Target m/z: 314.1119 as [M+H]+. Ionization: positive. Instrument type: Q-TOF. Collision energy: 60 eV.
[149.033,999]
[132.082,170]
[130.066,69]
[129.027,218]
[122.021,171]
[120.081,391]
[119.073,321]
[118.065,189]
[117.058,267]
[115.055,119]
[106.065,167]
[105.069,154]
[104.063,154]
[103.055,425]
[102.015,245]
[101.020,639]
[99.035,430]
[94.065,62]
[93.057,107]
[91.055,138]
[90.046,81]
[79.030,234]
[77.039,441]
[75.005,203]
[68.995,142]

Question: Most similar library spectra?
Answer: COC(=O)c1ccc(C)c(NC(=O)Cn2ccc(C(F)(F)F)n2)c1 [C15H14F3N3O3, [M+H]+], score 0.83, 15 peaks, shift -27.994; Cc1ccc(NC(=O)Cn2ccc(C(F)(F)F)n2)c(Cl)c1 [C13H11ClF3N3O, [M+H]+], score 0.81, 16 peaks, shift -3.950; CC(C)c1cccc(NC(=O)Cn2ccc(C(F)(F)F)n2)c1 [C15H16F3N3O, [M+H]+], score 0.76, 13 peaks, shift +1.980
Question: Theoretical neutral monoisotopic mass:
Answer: 313.1038
Question: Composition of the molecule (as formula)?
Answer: C14H14F3N3O2
Question: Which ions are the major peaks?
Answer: 149.033 C5H4F3N2+; 99.035 C4H4FN2+; 77.039 C6H5+
Question: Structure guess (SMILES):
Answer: O=C(Cn1ccc(C(F)(F)F)n1)Nc1ccc(CCO)cc1
